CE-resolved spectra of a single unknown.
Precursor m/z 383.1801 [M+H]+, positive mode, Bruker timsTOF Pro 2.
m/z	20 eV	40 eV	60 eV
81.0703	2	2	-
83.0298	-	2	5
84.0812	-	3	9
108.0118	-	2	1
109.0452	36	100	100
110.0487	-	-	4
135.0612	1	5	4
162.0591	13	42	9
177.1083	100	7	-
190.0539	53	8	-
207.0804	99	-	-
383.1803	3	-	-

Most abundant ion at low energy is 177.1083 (C12H14F+); at high energy it is 109.0452 (C7H6F+).
Question: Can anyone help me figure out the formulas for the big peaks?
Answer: 190.0539 C7H12NO3S+; 177.1083 C12H14F+; 162.0591 C6H12NO2S+; 109.0452 C7H6F+
Question: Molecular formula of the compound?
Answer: C19H27FN2O3S
Question: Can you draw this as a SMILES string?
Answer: CS(=O)(=O)N1CCCC(C(=O)NC(c2ccc(F)cc2)C2CCCC2)C1
